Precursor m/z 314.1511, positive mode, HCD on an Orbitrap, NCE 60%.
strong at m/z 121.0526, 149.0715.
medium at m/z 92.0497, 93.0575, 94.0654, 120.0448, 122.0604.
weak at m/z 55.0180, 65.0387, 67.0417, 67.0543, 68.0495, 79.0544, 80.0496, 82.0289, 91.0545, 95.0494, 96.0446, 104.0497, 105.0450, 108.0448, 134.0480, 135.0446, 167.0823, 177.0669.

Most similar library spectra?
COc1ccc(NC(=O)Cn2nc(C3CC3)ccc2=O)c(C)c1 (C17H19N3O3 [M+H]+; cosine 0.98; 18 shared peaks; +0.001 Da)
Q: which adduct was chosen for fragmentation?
[M+H]+
Formulas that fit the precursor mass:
C12H22F3N3OS (+0.8 ppm), C10H25ClN5O2P (+1.2 ppm), C8H24N7O2PS (-3.7 ppm), C17H19N3O3 (+3.8 ppm), C17H19F4N (-4.9 ppm); 17 CHNOPSFCl formulas within 5 ppm
What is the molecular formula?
C17H19N3O3
Tentative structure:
O=c1ccc(C2CC2)nn1CC(=O)Nc1ccccc1OCC
